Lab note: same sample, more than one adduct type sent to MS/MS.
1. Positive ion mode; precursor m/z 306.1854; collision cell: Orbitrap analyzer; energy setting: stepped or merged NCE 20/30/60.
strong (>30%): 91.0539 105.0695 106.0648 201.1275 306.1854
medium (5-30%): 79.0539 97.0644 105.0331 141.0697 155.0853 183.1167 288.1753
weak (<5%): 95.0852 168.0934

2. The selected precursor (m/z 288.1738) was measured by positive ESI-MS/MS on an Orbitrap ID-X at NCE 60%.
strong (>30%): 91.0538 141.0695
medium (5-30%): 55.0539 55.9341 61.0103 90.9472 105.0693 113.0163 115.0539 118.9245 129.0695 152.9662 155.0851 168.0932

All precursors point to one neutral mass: 305.1781 from 306.1854 as [M+H]+, 305.1771 from 288.1738 as [M+H-H2O]+.
FORMULA	C21H23NO
FRAGMENTS	from the [M+H-H2O]+ precursor, 155.0851 C12H11+; 141.0695 C11H9+; 129.0695 C10H9+; 115.0539 C9H7+; 91.0538 C7H7+
SMILES	CC12CCCC(=O)C1C(c1ccccc1)NC2c1ccccc1
